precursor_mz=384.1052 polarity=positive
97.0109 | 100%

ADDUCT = [M+H]+
FORMULA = C16H21N3O4S2
SMILES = CCn1cc(S(=O)(=O)N2CCN(Cc3cccs3)CC2)cc1C(=O)O
INSTRUMENT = Bruker timsTOF Pro 2
COLLISION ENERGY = 60 eV
CCS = 189.7
